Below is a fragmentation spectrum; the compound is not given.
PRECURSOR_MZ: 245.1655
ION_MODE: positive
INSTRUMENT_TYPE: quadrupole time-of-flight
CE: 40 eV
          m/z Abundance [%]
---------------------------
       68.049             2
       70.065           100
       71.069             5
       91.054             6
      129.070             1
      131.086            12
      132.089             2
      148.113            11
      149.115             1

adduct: [M+H]+
precursor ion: C15H21N2O+
fragments: 148.113 C10H14N+; 131.086 C10H11+; 70.065 C4H8N+
formula: C15H20N2O
groups: amide; secondary amine; benzene ring; pyrrolidine
smiles: O=C(C1CCCN1)N1CCC(c2ccccc2)C1
